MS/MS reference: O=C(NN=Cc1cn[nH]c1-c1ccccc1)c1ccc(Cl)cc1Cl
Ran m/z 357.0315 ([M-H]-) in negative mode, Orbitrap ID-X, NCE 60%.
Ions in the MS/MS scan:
41.998|44 CNO-; 65.014|48 C3HN2-
138.995|5 C7H4ClO-; 140.050|2
143.061|18 C9H7N2-; 167.001|43
168.056|100 C10H6N3-; 170.071|25 C10H8N3-
